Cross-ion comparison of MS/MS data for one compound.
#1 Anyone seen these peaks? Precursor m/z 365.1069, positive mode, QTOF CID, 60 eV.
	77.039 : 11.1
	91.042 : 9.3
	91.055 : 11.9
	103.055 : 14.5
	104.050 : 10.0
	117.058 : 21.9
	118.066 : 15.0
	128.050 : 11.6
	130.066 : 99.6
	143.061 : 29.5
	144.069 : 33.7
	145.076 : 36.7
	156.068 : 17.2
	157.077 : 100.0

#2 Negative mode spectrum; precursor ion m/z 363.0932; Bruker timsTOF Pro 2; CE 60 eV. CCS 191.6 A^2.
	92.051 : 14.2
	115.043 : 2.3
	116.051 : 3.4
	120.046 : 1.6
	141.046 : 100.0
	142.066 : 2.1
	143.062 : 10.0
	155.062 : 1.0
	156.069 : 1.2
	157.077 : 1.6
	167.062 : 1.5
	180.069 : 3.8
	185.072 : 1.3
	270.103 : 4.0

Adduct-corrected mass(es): 364.0996 from 365.1069 as [M+H]+; 364.1005 from 363.0932 as [M-H]-.
1. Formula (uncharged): C19H16N4O2S
2. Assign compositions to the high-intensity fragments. from the [M-H]- precursor, 143.062 C9H7N2-, 141.046 C9H5N2-, 92.051 C6H6N-
3. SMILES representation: O=S(=O)(Nc1ccc(-c2ccc[nH]2)cc1)c1cnn(-c2ccccc2)c1
